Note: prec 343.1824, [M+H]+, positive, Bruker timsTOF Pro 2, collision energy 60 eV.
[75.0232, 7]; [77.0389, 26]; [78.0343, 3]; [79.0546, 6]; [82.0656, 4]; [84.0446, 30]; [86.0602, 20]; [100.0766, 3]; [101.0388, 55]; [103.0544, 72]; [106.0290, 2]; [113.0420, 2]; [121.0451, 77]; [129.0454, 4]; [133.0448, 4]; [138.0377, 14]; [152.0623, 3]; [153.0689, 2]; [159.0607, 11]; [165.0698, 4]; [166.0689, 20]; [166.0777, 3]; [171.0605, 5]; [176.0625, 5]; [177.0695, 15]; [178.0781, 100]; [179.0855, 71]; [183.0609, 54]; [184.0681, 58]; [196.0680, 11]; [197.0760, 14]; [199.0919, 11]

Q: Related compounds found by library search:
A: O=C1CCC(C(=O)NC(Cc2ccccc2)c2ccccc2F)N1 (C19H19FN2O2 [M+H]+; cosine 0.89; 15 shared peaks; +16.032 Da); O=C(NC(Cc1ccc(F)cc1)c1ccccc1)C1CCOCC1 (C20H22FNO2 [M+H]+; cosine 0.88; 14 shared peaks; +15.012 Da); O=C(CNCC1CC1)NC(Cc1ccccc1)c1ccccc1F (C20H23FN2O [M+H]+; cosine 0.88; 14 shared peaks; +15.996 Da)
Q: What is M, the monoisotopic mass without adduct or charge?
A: 342.1744
Q: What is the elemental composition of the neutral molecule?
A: C20H23FN2O2
Q: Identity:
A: N-[1-(2-fluorophenyl)-2-phenylethyl]-2-(morpholin-2-yl)acetamide
Q: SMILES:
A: O=C(CC1CNCCO1)NC(Cc1ccccc1)c1ccccc1F
